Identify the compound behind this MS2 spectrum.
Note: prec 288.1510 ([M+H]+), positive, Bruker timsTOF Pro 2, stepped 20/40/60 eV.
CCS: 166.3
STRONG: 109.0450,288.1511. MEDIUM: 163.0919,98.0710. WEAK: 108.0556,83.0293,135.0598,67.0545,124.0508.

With [M+H]+ as the ion type, we get M = 288.1510 - 1.0073 = 287.1437.
formula_candidates=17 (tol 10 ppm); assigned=C16H18FN3O; error=+1.2 ppm; rdbe=9
MS2 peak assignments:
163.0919 C11H12F+, loss of C5H7N3O
109.0450 C7H6F+, loss of C9H13N3O; fluorobenzyl
108.0556 C5H6N3+, loss of C11H13FO
98.0710 C4H8N3+, loss of C12H11FO
Fragment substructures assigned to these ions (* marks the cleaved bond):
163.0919 *C1(c2ccccc2F)CCCC1
98.0710 *Nc1ccn(C)n1
Annotation: Cn1ccc(NC(=O)C2(c3ccccc3F)CCCC2)n1, C16H18FN3O
